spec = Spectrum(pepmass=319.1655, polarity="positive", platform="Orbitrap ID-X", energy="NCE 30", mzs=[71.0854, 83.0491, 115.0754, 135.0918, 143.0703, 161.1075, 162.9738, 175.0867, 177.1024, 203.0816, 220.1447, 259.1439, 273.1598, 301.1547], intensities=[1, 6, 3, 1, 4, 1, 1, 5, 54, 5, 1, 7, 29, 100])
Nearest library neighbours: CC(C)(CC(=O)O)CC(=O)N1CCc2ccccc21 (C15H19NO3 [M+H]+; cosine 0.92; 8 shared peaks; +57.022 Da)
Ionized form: [M+H]+
Formula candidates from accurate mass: C17H28ClFS (-0.6 ppm), C17H22N2O4 (+0.8 ppm), C11H23N6O3P (+4.1 ppm), C20H21F3 (-4.1 ppm); 18 CHNOPSFCl formulas within 5 ppm
Which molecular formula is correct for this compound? C17H22N2O4
Main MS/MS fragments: 301.1547 C17H21N2O3+, 273.1598 C16H21N2O2+, 177.1024 C10H13N2O+
Enter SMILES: CC(=O)N1CCc2cc(NC(=O)CC(C)(C)CC(=O)O)ccc21
